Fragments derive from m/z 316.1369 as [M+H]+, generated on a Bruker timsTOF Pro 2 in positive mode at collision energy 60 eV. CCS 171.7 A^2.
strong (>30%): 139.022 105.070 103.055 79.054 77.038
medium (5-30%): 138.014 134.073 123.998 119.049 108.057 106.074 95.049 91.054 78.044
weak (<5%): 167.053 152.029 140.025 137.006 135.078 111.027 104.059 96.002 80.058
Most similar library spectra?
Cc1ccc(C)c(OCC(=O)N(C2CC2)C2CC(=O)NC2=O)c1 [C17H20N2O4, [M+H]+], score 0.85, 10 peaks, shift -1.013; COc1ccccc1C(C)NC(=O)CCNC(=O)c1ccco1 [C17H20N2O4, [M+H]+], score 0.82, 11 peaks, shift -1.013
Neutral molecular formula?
C18H21NO2S
Can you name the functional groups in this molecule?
amide; methoxy; thioether; benzene ring
Can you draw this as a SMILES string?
COc1ccc(SC(C)C(=O)NC(C)c2ccccc2)cc1
